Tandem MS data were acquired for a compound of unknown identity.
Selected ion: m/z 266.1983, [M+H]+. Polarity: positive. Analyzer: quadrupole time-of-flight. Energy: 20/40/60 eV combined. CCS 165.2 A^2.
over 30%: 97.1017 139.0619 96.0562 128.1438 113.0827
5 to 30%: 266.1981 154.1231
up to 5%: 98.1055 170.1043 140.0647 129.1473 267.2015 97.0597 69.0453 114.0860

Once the [M+H]+ adduct is accounted for, M = 266.1983 - 1.0073 = 265.1910 Da.
6 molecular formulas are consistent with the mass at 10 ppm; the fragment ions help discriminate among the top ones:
C10H24FN5O2 -1.4 ppm, 46%
C13H23N5O +2.9 ppm, 96%
C11H28N3O2P -3.4 ppm, 46%
C12H27NO5 +7.9 ppm, 15%
C10H27N5OS -9.8 ppm, 46%
Formula C13H23N5O matches the most product ion signal (+2.9 ppm, 5 rings plus double bonds).
My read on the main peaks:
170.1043 C6H12N5O+, loss of C7H12
154.1231 C9H16NO+, loss of C4H8N4
139.0619 C5H7N4O+, loss of C8H17N
128.1438 C8H18N+, loss of C5H6N4O
113.0827 C4H9N4+, loss of C9H15NO
97.1017 C7H13+, loss of C6H11N5O
96.0562 C4H6N3+, loss of C9H18N2O
Give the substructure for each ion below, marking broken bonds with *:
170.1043 *N(C)C(=O)NCc1ncn(C)n1
154.1231 *C(=O)N(C)C1CCCCCC1
139.0619 *C(=O)NCc1ncn(C)n1
128.1438 *N(C)C1CCCCCC1
Result: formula C13H23N5O, SMILES CN(C(=O)NCc1ncn(C)n1)C1CCCCCC1
